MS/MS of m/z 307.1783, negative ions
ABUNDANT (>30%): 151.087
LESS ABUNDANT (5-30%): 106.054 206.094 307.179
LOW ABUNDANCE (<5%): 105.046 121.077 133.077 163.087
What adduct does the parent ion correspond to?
[M-H]-
Monoisotopic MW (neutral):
308.1848
Predicted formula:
C15H24N4O3
Product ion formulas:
206.094 C10H12N3O2-, 151.087 C8H11N2O-, 133.077 C8H9N2-, 106.054 C6H6N2-
Can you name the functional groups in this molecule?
alcohol; urea; pyrrolidine; pyrazole
Give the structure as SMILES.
O=C(NCC1CCCOC1c1cn[nH]c1)N1CCCC1CO
Instrument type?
Bruker timsTOF Pro 2
Which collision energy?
20/40/60 eV combined
